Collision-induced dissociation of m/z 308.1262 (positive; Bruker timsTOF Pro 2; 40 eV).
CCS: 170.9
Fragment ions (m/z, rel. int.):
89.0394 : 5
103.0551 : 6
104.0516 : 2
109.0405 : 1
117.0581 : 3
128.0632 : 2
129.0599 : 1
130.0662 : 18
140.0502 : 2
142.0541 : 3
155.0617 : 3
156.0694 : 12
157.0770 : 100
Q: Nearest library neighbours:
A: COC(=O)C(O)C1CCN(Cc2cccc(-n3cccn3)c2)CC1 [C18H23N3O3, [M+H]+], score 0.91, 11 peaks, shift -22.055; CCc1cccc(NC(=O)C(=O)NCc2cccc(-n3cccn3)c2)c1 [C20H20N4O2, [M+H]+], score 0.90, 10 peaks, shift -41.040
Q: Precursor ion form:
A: [M+H]+
Q: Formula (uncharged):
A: C15H13N7O
Q: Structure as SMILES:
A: Cn1ncc2c(=O)n(Cc3cccc(-n4cccn4)c3)nnc21
